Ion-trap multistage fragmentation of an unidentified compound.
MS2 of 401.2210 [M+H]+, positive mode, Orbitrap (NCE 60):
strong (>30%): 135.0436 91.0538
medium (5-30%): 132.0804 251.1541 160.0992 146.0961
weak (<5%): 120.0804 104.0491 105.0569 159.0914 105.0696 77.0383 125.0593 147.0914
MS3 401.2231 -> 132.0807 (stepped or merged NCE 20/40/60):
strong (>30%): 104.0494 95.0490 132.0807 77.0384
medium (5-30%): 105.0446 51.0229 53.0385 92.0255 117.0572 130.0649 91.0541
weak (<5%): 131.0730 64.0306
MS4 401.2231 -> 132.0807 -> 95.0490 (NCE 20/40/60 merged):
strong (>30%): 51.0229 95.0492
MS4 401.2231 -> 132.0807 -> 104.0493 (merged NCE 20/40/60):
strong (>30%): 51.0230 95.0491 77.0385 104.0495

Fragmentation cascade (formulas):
C26H29N2O2+ -(C17H19NO2)-> C9H10N+ -(C2H4)-> C7H6N+
Write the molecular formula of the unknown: C26H28N2O2. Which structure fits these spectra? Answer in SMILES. COc1ccc(C(=O)CC(c2ccccc2)N2CCN(c3ccccc3)CC2)cc1.
